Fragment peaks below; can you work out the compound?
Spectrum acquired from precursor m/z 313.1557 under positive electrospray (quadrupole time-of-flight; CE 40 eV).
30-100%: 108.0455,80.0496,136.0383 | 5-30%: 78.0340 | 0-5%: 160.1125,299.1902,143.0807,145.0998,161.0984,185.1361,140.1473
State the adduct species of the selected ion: [M+H]+. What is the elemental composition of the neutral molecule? C18H20N2O3. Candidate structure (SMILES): O=C(Cn1ccccc1=O)Nc1cccc(OC2CCCC2)c1.
